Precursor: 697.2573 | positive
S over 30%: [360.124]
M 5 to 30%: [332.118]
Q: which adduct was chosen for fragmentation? [2M+Na]+
Give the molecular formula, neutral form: C18H16FN5O
Determine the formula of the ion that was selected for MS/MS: C36H32F2N10NaO2+
MS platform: Bruker timsTOF Pro 2
Which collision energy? 20 eV
CCS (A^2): 246.4
